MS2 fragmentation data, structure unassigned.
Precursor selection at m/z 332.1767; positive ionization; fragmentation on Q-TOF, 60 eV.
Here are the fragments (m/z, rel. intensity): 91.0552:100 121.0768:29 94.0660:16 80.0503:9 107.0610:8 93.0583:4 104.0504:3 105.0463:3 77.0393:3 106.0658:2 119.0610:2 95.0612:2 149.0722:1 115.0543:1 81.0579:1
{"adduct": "[M+H]+", "precursor_ion": "C21H22N3O+", "diagnostic_ions": "91.0552 = benzyl/tropylium, 77.0393 = phenyl", "formula": "C21H21N3O", "rdbe": "13", "smiles": "Cn1cc(C2CC2C(=O)N(Cc2ccccc2)c2ccccc2)cn1"}
